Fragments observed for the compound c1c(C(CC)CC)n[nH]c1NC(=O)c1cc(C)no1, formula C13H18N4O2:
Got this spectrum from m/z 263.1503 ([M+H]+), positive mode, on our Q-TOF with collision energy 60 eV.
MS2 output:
82.0289: I = 999 = C4H4NO+; 136.0513: I = 541; 120.0563: I = 273 = C6H6N3+; 122.0718: I = 216 = C6H8N3+; 134.0719: I = 205 = C7H8N3+; 110.0355: I = 151 = C4H4N3O+
110.0722: I = 117; 81.0454: I = 69 = C4H5N2+; 160.0510: I = 66; 84.0446: I = 64 = C4H6NO+; 132.0560: I = 61 = C7H6N3+; 84.0558: I = 47 = C3H6N3+
